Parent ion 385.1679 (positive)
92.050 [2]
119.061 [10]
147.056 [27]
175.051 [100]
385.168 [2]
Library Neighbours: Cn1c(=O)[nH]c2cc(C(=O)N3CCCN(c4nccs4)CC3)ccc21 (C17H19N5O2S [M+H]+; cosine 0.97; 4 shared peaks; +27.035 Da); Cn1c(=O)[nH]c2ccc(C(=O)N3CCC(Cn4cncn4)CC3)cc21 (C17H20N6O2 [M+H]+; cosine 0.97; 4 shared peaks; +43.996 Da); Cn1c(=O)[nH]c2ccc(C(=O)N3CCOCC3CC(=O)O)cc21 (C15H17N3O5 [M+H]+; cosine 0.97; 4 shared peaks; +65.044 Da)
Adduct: [M+H]+
Candidate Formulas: C20H21FN4O3 (+2.2 ppm), C20H21F5N2 (-4.9 ppm), C17H25FN4O3S (-6.6 ppm), C14H26ClFN4O5 (+7.9 ppm); 96 CHNOPSFCl formulas within 10 ppm
Formula: C20H21FN4O3
Smiles: COc1cc(N2CCN(C(=O)c3ccc4c(c3)[nH]c(=O)n4C)CC2)ccc1F
Instrument: Bruker timsTOF Pro 2
Collision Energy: stepped 20/40/60 eV
Ccs: 200.1
